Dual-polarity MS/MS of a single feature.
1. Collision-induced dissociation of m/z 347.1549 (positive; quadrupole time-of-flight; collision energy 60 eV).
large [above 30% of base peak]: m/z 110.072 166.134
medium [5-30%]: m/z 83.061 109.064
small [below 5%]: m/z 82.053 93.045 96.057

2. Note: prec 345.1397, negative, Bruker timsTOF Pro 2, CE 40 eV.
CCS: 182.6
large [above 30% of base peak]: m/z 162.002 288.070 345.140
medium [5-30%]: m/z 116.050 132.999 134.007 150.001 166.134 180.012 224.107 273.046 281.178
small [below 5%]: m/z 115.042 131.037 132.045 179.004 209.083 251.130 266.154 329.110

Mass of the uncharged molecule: 346.1476 from 347.1549 as [M+H]+, 346.1470 from 345.1397 as [M-H]-.
formula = C17H22N4O2S
fragments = from the [M+H]+ precursor, 166.134 C9H16N3+; 110.072 C5H8N3+; 93.045 C5H5N2+; 83.061 C4H7N2+
smiles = Cc1ccc(C#N)cc1S(=O)(=O)Nc1cc(CC(C)(C)C)nn1C
